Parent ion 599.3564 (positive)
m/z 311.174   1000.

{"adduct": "[2M+Na]+", "formula": "C17H24N2O2", "fragments": "311.174 C17H24N2NaO2+", "instrument": "Bruker timsTOF Pro 2", "collision_energy": "20/40/60 eV combined", "ccs": "254.7"}
